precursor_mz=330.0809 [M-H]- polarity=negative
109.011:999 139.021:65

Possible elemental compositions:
C17H17NO4S (+1.0 ppm), C11H20Cl2FN3O3 (+4.8 ppm), C18H18FNS2 (+5.2 ppm), C13H10F5N5 (+7.7 ppm); 67 CHNOPSFCl formulas within 10 ppm
Composition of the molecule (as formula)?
C17H17NO4S
Tentative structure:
O=C(O)CCc1ccc(NC(=O)c2cc3c(s2)CCOC3)cc1
Which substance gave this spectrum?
3-(4-{4H,6H,7H-thieno[3,2-c]pyran-2-amido}phenyl)propanoic acid
Instrument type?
Bruker timsTOF Pro 2
Energy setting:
60 eV
Collision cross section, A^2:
190.4
